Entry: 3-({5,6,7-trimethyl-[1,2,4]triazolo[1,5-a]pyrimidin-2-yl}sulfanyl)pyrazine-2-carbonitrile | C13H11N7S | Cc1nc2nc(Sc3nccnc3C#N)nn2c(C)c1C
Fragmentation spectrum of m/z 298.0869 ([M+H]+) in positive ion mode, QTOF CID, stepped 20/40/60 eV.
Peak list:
small peaks: [135.0794 / 148.0874 / 161.0827 / 257.0738]
mid-size peaks: [80.0377 / 120.0573 / 121.0638 / 121.0767 / 239.1047]
big peaks: [162.0905 / 298.0878]
